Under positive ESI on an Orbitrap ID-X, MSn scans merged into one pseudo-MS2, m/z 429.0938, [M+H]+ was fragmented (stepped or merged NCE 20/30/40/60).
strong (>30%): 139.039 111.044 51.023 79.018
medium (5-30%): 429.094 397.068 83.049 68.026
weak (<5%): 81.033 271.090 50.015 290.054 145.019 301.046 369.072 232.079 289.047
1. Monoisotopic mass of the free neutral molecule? 428.0864
2. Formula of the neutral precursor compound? C21H20N2O4S2
3. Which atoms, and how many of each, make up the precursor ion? C21H21N2O4S2+
4. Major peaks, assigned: 397.068 C20H17N2O3S2+, 139.039 C7H7O3+, 111.044 C6H7O2+, 79.018 C5H3O+, 51.023 C4H3+
5. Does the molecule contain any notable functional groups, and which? ester; methoxy; thioether; benzene ring; furan; pyrimidine
6. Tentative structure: COC(=O)c1ccc(CSc2nc3c(c(=O)n2-c2cc(C)cc(C)c2)SCC3)o1
